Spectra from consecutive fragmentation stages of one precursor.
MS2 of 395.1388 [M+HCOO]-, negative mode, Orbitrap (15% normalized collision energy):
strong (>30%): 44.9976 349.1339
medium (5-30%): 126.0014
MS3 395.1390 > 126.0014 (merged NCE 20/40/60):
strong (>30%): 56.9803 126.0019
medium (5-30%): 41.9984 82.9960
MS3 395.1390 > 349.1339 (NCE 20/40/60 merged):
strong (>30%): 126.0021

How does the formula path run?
C17H23N4O5S- -(C12H19N3O4)-> C5H4NOS-
C17H23N4O5S- -(CH2O2)-> C16H21N4O3S-
{"formula": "C16H22N4O3S", "smiles": "CN1CCC(N2CCC(NC(=O)c3ccc(C(N)=O)s3)CC2)C1=O"}
